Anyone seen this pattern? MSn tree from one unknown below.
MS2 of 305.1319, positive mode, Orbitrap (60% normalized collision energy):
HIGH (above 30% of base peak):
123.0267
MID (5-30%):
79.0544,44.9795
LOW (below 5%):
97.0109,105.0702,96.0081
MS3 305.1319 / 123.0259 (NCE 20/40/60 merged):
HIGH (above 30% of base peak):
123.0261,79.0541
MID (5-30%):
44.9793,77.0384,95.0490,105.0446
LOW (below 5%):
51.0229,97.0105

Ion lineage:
C16H21N2O2S+, minus C9H14N2O2 gives C7H7S+
ADDUCT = [M+H]+
FORMULA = C16H20N2O2S
SMILES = c1ccccc1CCNC(=O)NCCC(O)c1ccsc1
